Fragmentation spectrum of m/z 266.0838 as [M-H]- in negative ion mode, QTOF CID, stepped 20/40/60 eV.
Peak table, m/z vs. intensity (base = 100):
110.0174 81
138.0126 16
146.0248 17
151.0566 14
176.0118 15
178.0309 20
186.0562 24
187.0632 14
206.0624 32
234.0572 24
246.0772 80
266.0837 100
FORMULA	C13H14FNO4
SMILES	COC(=O)CN(C(=O)c1ccc(O)cc1F)C1CC1
